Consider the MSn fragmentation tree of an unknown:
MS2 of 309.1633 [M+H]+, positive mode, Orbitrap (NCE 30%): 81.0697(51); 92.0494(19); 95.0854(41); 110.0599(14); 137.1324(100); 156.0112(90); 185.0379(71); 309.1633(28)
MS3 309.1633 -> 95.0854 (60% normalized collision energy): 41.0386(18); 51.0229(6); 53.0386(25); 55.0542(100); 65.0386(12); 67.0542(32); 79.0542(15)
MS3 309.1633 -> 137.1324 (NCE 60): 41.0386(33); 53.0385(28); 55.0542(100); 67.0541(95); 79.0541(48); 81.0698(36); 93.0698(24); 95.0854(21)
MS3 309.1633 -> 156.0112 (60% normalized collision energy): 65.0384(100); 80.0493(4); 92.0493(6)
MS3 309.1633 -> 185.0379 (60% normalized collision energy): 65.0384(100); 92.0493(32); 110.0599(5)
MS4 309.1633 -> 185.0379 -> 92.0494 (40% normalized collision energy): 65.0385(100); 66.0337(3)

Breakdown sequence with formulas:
C16H25N2O2S+ -(C9H14N2O2S)-> C7H11+
C16H25N2O2S+ -(C6H8N2O2S)-> C10H17+
C16H25N2O2S+ -(C10H19N)-> C6H6NO2S+
C16H25N2O2S+ -(C9H16)-> C7H9N2O2S+ -(CH3NO2S)-> C6H6N+
formula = C16H24N2O2S
class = Benzenesulfonamides
smiles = CC1(C)CC2CC(C)(CN2S(=O)(=O)c2cccc(N)c2)C1
